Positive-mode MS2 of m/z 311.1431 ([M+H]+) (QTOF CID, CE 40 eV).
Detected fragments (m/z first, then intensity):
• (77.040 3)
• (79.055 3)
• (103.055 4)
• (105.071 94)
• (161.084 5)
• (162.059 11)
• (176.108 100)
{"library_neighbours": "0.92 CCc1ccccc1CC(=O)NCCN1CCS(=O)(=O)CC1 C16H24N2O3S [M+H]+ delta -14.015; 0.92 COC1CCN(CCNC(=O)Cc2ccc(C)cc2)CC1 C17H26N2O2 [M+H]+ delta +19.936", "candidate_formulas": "C15H22N2O3S (+2.3 ppm), C13H24F2N2S2 (+3.0 ppm), C13H27O4PS (-3.0 ppm), C16H15FN6 (+5.2 ppm); 35 CHNOPSFCl formulas within 10 ppm", "formula": "C15H22N2O3S", "fragments": "176.108 C11H14NO+; 162.059 C6H12NO2S+; 105.071 C8H9+", "diagnostic_ions": "77.040 = phenyl", "smiles": "CC(C(=O)NCCN1CCS(=O)(=O)CC1)c1ccccc1"}
